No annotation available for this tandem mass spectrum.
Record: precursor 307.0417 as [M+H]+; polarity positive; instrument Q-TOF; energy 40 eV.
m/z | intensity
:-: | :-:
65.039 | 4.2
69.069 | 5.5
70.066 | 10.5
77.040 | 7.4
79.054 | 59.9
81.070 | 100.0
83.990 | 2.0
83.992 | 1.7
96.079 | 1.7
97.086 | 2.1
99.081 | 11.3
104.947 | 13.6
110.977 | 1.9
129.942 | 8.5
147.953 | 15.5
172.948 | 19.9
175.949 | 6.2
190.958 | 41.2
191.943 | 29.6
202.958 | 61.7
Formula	C10H14N2O5S2
Smiles	C(=O)(O)c1nscc1S(=O)(=O)NCC1CCCOC1
